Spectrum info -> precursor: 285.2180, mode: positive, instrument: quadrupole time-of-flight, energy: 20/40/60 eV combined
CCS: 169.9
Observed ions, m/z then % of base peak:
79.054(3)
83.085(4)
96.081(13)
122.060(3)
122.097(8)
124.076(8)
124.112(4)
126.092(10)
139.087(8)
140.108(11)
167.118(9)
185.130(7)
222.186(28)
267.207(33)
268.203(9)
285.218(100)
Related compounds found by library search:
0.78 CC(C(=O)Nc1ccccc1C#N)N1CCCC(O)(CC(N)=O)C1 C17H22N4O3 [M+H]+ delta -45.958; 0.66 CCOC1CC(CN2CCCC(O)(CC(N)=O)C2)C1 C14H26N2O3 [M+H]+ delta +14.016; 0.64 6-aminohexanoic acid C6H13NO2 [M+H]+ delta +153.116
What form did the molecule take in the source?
[M+H]+
Elemental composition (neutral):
C15H28N2O3
Total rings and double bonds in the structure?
3
Notes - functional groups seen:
amide, alcohol, tertiary amine, piperidine
What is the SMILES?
NC(=O)CC1(O)CCCN(CCOCC2CCCC2)C1
